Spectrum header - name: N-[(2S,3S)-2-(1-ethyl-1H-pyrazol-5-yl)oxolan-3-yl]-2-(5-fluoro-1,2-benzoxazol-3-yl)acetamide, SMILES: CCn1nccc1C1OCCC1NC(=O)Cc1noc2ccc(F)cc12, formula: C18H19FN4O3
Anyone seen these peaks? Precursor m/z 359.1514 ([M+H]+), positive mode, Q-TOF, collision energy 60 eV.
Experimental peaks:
# m/z (Th), intensity
95.028, 1.00
150.036, 0.80
122.041, 0.62
119.061, 0.50
109.077, 0.44
134.072, 0.40
81.046, 0.34
162.067, 0.32
92.051, 0.28
136.089, 0.26
107.061, 0.24
135.080, 0.21
95.061, 0.20
80.051, 0.19
124.088, 0.19
147.093, 0.18
120.025, 0.17
102.035, 0.14
164.119, 0.14
152.119, 0.14
